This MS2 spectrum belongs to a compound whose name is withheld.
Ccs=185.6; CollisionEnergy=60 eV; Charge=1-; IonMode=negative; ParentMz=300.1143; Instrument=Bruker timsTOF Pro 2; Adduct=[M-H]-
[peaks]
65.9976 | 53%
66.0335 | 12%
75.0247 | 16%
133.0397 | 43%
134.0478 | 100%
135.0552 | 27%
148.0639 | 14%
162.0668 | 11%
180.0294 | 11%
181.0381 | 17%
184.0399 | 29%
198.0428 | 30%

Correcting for [M-H]-, the parent compound comes out at 300.1143 + 1.0073 = 301.1216 Da.
Mass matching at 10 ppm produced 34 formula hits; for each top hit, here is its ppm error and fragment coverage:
C11H17ClFN7 -0.7 ppm, 92%
C16H16FN3O2 -3.6 ppm, 97%
C13H20ClN3O3 +7.5 ppm, 92%
C12H20N3O4P +8.1 ppm, 92%
C11H16FN5O4 +9.8 ppm, 92%
Fragment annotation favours C16H16FN3O2, with a -3.6 ppm error and RDBE of 10.
Main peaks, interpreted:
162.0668 C8H8N3O-, loss of C8H7FO
135.0552 C7H7N2O-, loss of C9H8FNO
134.0478 C7H6N2O-, loss of C9H9FNO
133.0397 C7H5N2O-, loss of C9H10FNO
Substructure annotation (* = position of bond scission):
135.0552 *c1cc(=O)[nH]c(C2CC2)n1
134.0478 *c1cc(=O)[nH]c(C2CC2)n1
133.0397 *c1cc(=O)[nH]c(C2CC2)n1
Everything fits CN(Cc1ccccc1F)C(=O)c1cc(=O)[nH]c(C2CC2)n1, a C16H16FN3O2 molecule.
